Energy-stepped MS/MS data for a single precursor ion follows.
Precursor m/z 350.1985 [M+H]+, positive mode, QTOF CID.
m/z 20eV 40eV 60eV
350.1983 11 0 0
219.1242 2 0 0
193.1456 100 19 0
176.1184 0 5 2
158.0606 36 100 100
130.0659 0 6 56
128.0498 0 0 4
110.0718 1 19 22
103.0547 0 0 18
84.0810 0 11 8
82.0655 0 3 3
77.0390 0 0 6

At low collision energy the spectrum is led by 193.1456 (C10H17N4+); at high energy, 158.0606 (C10H8NO+) takes over.
Propose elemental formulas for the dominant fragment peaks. 193.1456 C10H17N4+; 158.0606 C10H8NO+; 130.0659 C9H8N+; 110.0718 C5H8N3+; 84.0810 C5H10N+. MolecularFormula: C20H23N5O. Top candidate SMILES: Cc1ccc(NC2CCN(C(=O)c3c(C)[nH]c4ccccc34)CC2)nn1.
